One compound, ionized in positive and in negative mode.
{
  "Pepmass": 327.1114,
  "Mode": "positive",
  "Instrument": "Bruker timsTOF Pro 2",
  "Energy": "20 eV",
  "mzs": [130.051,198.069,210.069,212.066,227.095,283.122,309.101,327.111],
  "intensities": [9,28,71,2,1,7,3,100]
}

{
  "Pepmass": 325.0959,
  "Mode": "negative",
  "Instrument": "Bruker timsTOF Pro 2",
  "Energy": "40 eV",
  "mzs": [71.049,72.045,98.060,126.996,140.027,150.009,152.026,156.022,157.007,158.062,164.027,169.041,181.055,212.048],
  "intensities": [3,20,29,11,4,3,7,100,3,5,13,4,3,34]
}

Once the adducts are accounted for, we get 326.1041 from 327.1114 as [M+H]+, 326.1032 from 325.0959 as [M-H]-.
{"formula": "C15H19ClN2O4", "fragments": "from the [M+H]+ precursor, 309.101 C15H18ClN2O3+, 283.122 C14H20ClN2O2+, 210.069 C11H13ClNO+, 198.069 C10H13ClNO+, 130.051 C5H8NO3+", "smiles": "c1(CNC(=O)C(C)C(=O)O)cc(Cl)ccc1N1CCOCC1"}
